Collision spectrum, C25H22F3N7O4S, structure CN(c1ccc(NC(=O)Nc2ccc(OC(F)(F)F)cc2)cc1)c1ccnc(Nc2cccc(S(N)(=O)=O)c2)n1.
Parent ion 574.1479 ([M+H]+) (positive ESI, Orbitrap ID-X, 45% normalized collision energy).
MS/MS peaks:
Large at m/z 290.141, 316.120, 397.108.
Medium at m/z 170.071, 273.114, 332.115, 371.129, 493.160.
Small at m/z 83.060, 172.087, 183.079, 299.093.
